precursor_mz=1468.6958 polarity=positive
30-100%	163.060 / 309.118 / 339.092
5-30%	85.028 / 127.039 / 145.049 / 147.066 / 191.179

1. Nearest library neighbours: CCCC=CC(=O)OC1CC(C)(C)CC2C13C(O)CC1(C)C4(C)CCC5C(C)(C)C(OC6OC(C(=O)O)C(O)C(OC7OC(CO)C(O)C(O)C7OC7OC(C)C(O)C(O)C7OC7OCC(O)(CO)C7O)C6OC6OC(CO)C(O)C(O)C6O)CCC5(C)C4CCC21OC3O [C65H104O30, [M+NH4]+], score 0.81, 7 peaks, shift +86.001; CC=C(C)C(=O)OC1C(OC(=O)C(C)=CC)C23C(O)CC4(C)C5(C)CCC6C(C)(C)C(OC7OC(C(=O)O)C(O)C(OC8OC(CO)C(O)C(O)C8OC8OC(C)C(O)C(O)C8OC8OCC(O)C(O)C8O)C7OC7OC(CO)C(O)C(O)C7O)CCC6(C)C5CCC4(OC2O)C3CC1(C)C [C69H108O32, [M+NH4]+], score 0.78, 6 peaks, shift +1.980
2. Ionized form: [M+NH4]+
3. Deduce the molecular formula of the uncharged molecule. C68H106O33
4. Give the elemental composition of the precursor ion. C68H110NO33+
5. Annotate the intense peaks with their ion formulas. 309.118 C12H21O9+, 163.060 C6H11O5+, 147.066 C6H11O4+, 145.049 C6H9O4+, 127.039 C6H7O3+, 85.028 C4H5O2+
6. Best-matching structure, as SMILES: CC=C(C)C(=O)OC1C(OC(C)=O)C23C(O)OC4(CCC5C6(C)CCC(OC7OC(C(=O)O)C(O)C(OC8OC(CO)C(O)C(O)C8OC8OC(C)C(O)C(O)C8OC8OCC(O)C(O)C8O)C7OC7OC(CO)C(O)C(O)C7O)C(C)(C)C6CCC5(C)C4(C)CC2OC(C)=O)C3CC1(C)C
7. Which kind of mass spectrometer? Orbitrap ID-X
8. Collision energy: NCE 20
